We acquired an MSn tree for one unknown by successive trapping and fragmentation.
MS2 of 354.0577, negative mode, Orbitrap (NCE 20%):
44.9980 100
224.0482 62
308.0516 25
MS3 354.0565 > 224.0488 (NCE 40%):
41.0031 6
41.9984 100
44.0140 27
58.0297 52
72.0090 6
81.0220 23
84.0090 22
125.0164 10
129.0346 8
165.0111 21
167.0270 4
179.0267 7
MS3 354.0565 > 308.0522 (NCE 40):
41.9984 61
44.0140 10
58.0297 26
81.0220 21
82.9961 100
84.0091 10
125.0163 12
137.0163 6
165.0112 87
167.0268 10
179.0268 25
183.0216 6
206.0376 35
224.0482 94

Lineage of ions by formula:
C16H17ClNO4S- -(C5H6O2S)-> C11H11ClNO2-
C16H17ClNO4S- -(CH2O2)-> C15H15ClNO2S-
adduct: [M+HCOO]-
formula: C15H16ClNO2S
smiles: O=C(CCc1cccc(Cl)c1)NCC(O)c1cccs1
